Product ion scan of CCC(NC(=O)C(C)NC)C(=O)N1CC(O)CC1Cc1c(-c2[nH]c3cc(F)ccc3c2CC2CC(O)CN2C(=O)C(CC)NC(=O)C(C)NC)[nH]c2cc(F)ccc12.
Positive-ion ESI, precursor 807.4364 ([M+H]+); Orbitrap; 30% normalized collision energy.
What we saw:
"No.","M/Z","Height %","annotation"
"1","58.0649","100.0","C3H8N+"
"2","86.0597","39.6","C4H8NO+"
"3","100.0754","11.2","C5H10NO+"
"4","143.1177","46.0","C7H15N2O+"
"5","171.1128","36.6","C8H15N2O2+"
"6","233.1080","12.2","C13H14FN2O+"
"7","235.1238","19.6","C13H16FN2O+"
"8","297.1206","9.3",""
"9","382.1730","34.2","C22H22F2N3O+"
"10","467.2254","64.2","C26H29F2N4O2+"
"11","552.2758","11.8",""
"12","637.3305","24.9","C34H43F2N6O4+"
